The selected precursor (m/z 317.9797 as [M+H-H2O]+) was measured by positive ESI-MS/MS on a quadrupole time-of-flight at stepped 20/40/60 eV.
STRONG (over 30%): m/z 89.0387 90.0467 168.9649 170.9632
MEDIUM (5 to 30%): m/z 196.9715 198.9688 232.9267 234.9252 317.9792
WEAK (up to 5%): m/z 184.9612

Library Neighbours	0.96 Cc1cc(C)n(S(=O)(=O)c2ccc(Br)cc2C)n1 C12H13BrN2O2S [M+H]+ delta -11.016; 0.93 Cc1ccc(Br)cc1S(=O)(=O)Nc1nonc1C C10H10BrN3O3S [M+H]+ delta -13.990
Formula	C11H14BrNO4S
Fragments	232.9267 C7H6BrO2S+, 168.9649 C7H6Br+, 90.0467 C7H6+, 89.0387 C7H5+
Rdbe	5
Smiles	Cc1ccc(Br)cc1S(=O)(=O)NCCCC(=O)O
